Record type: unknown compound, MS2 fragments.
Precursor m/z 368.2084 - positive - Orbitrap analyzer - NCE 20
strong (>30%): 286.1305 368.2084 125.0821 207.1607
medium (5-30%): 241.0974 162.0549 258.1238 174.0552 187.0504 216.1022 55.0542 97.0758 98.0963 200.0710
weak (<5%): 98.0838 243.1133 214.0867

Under [M+H]+, neutral M equals 368.2084 - 1.0073 = 367.2011 Da.
How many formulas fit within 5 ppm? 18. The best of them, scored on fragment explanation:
C11H27FN9O2P +0.5 ppm, 94%
C20H25N5O2 +0.8 ppm, 100%
C15H28F3N5S -1.7 ppm, 94%
C15H26ClN9 +3.1 ppm, 93%
The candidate C20H25N5O2 wins on explained fragment intensity; error +0.8 ppm, RDBE 11.
MS2 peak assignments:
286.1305 C14H16N5O2+, loss of C6H10
207.1607 C11H19N4+, loss of C9H7NO2
174.0552 C10H8NO2+, loss of C10H18N4
162.0549 C9H8NO2+, loss of C11H18N4
125.0821 C5H9N4+, loss of C15H17NO2
Observed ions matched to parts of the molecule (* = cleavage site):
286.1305 *n1nnnc1CCCCOc1ccc2[nH]c(=O)ccc2c1
207.1607 *CCCCc1nnnn1C1CCCCC1
174.0552 *COc1ccc2[nH]c(=O)ccc2c1
162.0549 *Oc1ccc2[nH]c(=O)ccc2c1
The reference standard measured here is 3,4-Dehydro Cilostazol, C20H25N5O2, O=c1ccc2cc(OCCCCc3nnnn3C3CCCCC3)ccc2[nH]1.
Be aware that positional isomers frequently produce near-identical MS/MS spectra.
